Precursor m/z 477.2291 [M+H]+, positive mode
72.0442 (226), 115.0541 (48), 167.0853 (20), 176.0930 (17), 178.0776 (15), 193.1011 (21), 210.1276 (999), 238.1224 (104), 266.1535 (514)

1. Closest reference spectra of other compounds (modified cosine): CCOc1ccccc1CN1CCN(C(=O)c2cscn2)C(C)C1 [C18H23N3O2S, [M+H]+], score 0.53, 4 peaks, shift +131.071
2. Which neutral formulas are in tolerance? C30H36OS2 (+2.2 ppm), C29H33ClN2O2 (-2.6 ppm), C20H35F3O9 (-3.1 ppm), C27H34F2O3S (+4.5 ppm); 110 CHNOPSFCl formulas within 5 ppm
3. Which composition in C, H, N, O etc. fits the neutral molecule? C29H33ClN2O2
4. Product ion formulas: 266.1535 C18H20NO+; 238.1224 C16H16NO+; 210.1276 C15H16N+; 115.0541 C9H7+; 72.0442 C3H6NO+
5. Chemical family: Diphenylmethanes
6. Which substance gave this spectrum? loperamide
7. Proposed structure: CN(C)C(=O)C(CCN1CCC(O)(c2ccc(Cl)cc2)CC1)(c1ccccc1)c1ccccc1
8. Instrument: Orbitrap ID-X
9. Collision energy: NCE 60
